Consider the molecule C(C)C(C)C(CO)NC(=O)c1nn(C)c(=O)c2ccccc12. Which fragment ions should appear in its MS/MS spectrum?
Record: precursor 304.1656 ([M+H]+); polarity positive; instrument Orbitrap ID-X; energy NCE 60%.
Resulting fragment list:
m=205.061 h=159
m=204.076 h=20 "C10H10N3O2+"
m=187.050 h=26 "C10H7N2O2+"
m=186.066 h=82 "C10H8N3O+"
m=177.065 h=22
m=159.055 h=598 "C9H7N2O+"
m=131.060 h=272 "C8H7N2+"
m=130.028 h=999 "C8H4NO+"
m=120.044 h=21
m=90.033 h=100
m=83.085 h=43 "C6H11+"
m=59.049 h=24
m=57.070 h=21 "C4H9+"
m=55.054 h=453 "C4H7+"
m=45.033 h=20 "C2H5O+"
m=44.049 h=27 "C2H6N+"
